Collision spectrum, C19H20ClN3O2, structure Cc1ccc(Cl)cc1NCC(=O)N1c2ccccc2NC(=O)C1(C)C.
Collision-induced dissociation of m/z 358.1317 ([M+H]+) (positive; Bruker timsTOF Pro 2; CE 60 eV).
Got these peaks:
pic 91.055 / 27 <C7H7+>; pic 118.066 / 22 <C8H8N+>; pic 119.073 / 13 <C8H9N+>; pic 125.016 / 51 <C7H6Cl+>; pic 149.108 / 25 <C9H13N2+>; pic 154.042 / 100 <C8H9ClN+>
Collision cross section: 185.4
